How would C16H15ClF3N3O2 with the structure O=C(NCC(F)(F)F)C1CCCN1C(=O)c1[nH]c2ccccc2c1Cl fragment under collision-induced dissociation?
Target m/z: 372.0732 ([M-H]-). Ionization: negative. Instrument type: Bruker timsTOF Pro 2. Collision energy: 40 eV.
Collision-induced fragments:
strong (>30%): 235.0083 150.0123 237.0674 195.0758 275.0210
medium (5-30%): 296.0836 268.0894 240.0581 247.0647 255.0130 175.0684
weak (<5%): 273.0426 211.0866 236.0577
Collision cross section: 177.6
